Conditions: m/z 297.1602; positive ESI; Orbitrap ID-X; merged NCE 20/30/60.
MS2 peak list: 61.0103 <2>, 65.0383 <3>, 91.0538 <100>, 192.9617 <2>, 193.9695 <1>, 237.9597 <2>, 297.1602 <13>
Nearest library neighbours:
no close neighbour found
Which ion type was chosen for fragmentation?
[M+H-H2O]+
Formula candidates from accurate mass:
C18H22N2O3 (+1.4 ppm), C15H23FN2O4 (-2.2 ppm), C8H20F2N8O3 (+2.7 ppm), C16H27O4P (-3.8 ppm); 19 CHNOPSFCl formulas within 5 ppm
Neutral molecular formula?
C18H22N2O3
Informative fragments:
91.0538 = benzyl/tropylium
SMILES:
C(CC#N)N(Cc1ccccc1)C(=O)C1CCCCC1C(=O)O
